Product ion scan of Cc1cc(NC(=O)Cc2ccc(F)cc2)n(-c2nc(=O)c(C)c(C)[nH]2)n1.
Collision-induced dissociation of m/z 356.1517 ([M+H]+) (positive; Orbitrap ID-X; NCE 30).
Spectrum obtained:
109.0447 (99) "C7H6F+"
216.0934 (143) "C12H11FN3+"
220.1194 (1000) "C10H14N5O+"
356.1518 (64) "C18H19FN5O2+"
